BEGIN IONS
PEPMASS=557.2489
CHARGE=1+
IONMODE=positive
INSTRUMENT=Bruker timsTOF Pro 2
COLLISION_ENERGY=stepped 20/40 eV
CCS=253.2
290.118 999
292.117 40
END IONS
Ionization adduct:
[2M+Na]+
From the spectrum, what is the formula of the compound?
C14H21NO2S
Major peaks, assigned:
290.118 C14H21NNaO2S+
RDBE:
5
